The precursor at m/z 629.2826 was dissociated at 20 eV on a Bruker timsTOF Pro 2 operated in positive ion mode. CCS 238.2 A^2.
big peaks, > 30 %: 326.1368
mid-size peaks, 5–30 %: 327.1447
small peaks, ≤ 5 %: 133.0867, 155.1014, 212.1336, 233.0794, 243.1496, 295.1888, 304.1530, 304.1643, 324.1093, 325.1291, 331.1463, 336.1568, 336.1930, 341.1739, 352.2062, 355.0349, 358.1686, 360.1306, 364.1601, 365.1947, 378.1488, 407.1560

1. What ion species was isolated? [2M+Na]+
2. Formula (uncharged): C17H21NO4
3. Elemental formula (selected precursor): C34H42N2NaO8+
4. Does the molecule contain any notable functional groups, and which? carboxylic acid; amide; methoxy; benzene ring; pyrrolidine
5. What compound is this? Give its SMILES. COc1cccc(C2CC2C(=O)N2CCC(C)(C(=O)O)C2)c1
